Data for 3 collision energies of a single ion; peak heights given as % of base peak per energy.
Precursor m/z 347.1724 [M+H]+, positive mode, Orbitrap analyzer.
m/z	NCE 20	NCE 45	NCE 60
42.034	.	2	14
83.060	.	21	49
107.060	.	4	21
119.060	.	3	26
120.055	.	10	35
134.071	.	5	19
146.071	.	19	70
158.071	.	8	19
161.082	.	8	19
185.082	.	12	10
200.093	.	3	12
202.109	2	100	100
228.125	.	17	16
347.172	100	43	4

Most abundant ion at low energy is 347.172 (C18H19N8+); at high energy it is 202.109 (C10H12N5+).
Assign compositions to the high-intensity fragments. 228.125 C12H14N5+, 202.109 C10H12N5+, 200.093 C10H10N5+, 185.082 C10H9N4+, 161.082 C8H9N4+, 158.071 C9H8N3+, 146.071 C8H8N3+, 134.071 C7H8N3+. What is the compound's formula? C18H18N8. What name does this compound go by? 3-{4-[6-(3-methyl-1H-pyrazol-1-yl)pyridazin-3-yl]piperazin-1-yl}pyridine-2-carbonitrile. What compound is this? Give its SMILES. Cc1ccn(-c2ccc(N3CCN(c4cccnc4C#N)CC3)nn2)n1.
